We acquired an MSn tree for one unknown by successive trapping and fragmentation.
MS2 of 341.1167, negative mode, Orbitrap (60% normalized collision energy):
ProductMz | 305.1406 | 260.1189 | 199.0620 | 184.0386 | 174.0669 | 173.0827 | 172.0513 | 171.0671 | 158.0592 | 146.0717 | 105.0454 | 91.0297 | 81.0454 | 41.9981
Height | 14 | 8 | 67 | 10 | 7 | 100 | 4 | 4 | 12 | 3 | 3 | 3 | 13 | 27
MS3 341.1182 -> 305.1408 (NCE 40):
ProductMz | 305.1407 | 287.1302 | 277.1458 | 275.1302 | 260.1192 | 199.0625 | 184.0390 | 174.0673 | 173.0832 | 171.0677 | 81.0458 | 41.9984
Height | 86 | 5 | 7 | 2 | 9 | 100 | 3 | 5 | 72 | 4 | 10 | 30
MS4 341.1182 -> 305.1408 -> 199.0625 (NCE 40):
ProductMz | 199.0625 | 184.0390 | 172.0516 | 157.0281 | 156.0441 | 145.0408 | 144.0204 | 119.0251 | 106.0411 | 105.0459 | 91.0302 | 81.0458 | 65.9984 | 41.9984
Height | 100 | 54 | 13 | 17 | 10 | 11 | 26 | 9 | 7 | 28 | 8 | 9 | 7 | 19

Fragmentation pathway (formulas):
C18H18ClN4O- -(ClH)-> C18H17N4O- -(C8H10)-> C10H7N4O-
- Adduct: [M+Cl]-
- Molecular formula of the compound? C18H18N4O
- Putative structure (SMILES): c1cn(-c2ccc(NC(=O)c3cc(C)ccc3C)cn2)c(C)n1
